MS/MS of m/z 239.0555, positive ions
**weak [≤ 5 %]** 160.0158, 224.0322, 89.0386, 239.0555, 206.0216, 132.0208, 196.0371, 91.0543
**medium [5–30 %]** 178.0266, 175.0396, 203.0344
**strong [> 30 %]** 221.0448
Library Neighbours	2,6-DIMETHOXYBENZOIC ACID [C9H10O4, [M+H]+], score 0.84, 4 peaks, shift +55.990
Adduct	[M+H]+
Formula	C11H10O6
Rdbe	7
Class	Benzene and substituted derivatives / Benzoic acids and derivatives
Smiles	COc1cc2c(c(O)c1C(=O)O)C(=O)OCC2
Name	8-Hydroxy-6-methoxy-1-oxo-3,4-dihydroisochromene-7-carboxylic acid
Instrument	Orbitrap ID-X
Collision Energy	stepped or merged NCE 15/20/60
